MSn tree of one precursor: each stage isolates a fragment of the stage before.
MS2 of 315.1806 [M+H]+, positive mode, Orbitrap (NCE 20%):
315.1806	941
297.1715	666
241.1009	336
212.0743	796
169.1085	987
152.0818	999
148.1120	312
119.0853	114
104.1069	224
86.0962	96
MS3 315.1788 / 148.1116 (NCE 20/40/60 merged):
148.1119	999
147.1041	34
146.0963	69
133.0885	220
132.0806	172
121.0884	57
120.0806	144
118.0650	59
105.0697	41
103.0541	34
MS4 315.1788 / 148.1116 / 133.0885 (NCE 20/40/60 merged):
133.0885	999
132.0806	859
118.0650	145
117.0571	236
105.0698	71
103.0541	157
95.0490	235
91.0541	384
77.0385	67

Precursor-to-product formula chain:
C17H23N4O2+, minus C7H9N3O2 gives C10H14N+, minus CH3 gives C9H11N+
Q: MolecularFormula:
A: C17H22N4O2
Q: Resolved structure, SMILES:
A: c1(C)ccc(CC(=O)NC2COCC2c2n[nH]c(C)n2)cc1C
Q: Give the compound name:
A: rac-2-(3,4-dimethylphenyl)-N-[(3R,4R)-4-(5-methyl-1H-1,2,4-triazol-3-yl)oxolan-3-yl]acetamide
